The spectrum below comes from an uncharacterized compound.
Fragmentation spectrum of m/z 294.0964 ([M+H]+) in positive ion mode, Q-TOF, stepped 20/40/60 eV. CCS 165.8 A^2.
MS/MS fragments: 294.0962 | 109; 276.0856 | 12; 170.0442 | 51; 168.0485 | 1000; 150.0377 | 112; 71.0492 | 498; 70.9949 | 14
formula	C15H16FNO2S
smiles	Cc1ccc(OCc2csc(C3CCCO3)n2)cc1F
